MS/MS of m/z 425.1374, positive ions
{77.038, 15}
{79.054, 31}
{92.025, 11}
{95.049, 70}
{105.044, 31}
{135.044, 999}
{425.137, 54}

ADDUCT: [M+H]+
NEUTRAL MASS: 424.1302
FORMULA: C22H21ClN4O3
DIAGNOSTIC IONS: 135.044 = methylenedioxybenzyl or methoxybenzoyl
GROUPS: amide, methoxy, benzene ring, piperazine, aryl chloride
NAME: 2-(3-CHLOROPHENYL)-6-[4-(2-METHOXYBENZOYL)PIPERAZIN-1-YL]-2,3-DIHYDROPYRIDAZIN-3-ONE
SMILES: COc1ccccc1C(=O)N1CCN(c2ccc(=O)n(-c3cccc(Cl)c3)n2)CC1
INSTRUMENT: Orbitrap ID-X
COLLISION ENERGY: NCE 20/30/60 merged
